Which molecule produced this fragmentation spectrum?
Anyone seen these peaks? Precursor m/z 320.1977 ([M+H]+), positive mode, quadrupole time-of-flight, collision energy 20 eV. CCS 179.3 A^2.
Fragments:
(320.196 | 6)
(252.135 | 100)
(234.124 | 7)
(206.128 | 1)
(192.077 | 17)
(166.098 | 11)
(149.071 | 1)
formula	C17H25N3O3
smiles	CCC(OC1CCCC1)C(=O)N1CCc2c(ncn(C)c2=O)C1
name	7-[2-(cyclopentyloxy)butanoyl]-3-methyl-3H,4H,5H,6H,7H,8H-pyrido[3,4-d]pyrimidin-4-one
